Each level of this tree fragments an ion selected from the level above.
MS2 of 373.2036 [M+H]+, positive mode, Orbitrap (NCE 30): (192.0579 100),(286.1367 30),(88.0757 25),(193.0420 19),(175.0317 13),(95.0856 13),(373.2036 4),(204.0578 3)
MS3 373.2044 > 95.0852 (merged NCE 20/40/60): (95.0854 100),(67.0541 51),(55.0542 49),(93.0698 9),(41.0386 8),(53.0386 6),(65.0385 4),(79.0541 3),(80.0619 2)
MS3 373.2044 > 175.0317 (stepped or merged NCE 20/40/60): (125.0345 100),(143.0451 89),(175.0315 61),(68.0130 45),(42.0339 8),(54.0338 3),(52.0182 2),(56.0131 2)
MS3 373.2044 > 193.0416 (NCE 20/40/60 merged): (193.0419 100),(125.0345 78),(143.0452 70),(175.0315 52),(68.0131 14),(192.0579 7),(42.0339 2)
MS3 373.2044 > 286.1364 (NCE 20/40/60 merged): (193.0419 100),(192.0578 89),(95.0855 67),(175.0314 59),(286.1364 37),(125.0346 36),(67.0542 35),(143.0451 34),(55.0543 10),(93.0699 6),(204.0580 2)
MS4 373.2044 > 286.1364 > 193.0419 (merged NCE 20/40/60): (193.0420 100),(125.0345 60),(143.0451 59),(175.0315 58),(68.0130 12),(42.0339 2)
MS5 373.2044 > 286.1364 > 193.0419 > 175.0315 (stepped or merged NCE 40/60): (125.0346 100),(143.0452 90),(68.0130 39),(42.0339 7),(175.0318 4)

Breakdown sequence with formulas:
C17H27F2N4O3+ -(C10H16F2N4O3)-> C7H11+
C17H27F2N4O3+ -(C11H22N2O)-> C6H5F2N2O2+
C17H27F2N4O3+ -(C4H9NO)-> C13H18F2N3O2+
- Elemental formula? C17H26F2N4O3
- Putative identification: 5-(difluoromethoxy)-1-methyl-N-{[1-(morpholin-4-yl)cyclohexyl]methyl}-1H-pyrazole-3-carboxamide
- Which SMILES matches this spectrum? Cn1nc(C(=O)NCC2(N3CCOCC3)CCCCC2)cc1OC(F)F
